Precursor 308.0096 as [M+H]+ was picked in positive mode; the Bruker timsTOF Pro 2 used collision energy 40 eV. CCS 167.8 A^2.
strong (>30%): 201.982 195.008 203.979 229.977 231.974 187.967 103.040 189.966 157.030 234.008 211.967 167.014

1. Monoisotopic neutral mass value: 307.0014
2. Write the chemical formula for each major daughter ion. 234.008 C9H10Cl2NO2+, 229.977 C9H6Cl2NO2+, 211.967 C9H4Cl2NO+, 201.982 C8H6Cl2NO+, 195.008 C9H6ClNO2+, 187.967 C7H4Cl2NO+, 103.040 C4H7O3+
3. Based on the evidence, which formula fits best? C11H11Cl2NO5
4. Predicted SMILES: COC(C)(C(=O)O)C(=O)Nc1cc(Cl)c(O)c(Cl)c1
5. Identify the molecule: 2-[(3,5-dichloro-4-hydroxyphenyl)carbamoyl]-2-methoxy-2-methylacetic acid
